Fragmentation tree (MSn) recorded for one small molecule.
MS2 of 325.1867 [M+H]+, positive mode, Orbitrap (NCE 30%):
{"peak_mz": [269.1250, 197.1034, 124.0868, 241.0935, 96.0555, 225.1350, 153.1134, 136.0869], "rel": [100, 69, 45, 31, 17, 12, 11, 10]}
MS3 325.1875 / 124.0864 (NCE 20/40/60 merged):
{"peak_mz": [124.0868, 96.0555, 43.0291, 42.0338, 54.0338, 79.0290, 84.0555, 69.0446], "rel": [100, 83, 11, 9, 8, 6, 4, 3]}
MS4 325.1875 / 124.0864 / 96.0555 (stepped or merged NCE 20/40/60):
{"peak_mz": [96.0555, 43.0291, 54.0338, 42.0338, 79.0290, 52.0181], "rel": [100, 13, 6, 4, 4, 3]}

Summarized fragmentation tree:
C15H25N4O4+, minus C9H15NO4 gives C6H10N3+, minus C2H4 gives C4H6N3+
{"formula": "C15H24N4O4", "class": "Organoheterocyclic compounds / Pyrrolopyrazoles", "smiles": "n1(C(=O)OCC)nc(N)c2c1C(C)(C)N(C(=O)OC(C)(C)C)C2"}
